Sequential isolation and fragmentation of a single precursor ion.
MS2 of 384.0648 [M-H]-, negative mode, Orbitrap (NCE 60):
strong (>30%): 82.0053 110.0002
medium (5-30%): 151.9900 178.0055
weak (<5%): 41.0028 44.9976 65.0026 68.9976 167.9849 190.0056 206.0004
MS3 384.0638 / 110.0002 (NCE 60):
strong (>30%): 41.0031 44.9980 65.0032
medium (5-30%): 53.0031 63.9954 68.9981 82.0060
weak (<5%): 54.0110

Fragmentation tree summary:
C20H15ClNO5-, minus C15H13ClNO2 gives C5H2O3-
{"formula": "C20H16ClNO5", "smiles": "COc1ccc(Cl)cc1NC(=O)c1cc(=O)c(OCc2ccccc2)co1", "name": "5-(benzyloxy)-N-(5-chloro-2-methoxyphenyl)-4-oxo-4H-pyran-2-carboxamide"}
